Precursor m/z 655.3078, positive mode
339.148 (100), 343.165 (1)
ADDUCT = [2M+Na]+
NEUTRAL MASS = 316.1587
FORMULA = C18H21FN2O2
RDBE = 9
INSTRUMENT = Bruker timsTOF Pro 2
COLLISION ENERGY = 20/40/60 eV combined
CCS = 274.2
